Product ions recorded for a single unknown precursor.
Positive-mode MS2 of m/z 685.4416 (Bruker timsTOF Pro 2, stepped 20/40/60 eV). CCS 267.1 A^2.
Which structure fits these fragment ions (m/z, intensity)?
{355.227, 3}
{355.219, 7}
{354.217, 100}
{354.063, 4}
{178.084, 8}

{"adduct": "[2M+Na]+", "formula": "C19H29N3O2", "smiles": "CC(C)(C)C(=O)NCCC(=O)Nc1ccccc1N1CCCCC1"}
